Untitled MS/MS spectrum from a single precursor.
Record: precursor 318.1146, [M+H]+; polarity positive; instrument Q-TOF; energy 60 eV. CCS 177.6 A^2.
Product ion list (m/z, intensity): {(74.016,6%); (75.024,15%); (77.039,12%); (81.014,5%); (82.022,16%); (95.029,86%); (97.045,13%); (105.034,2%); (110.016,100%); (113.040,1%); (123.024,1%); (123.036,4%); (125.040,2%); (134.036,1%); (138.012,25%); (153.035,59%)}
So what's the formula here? C17H16FNO4
Structure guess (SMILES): COC(=O)c1cc(C)cc(NC(=O)c2cc(F)ccc2OC)c1
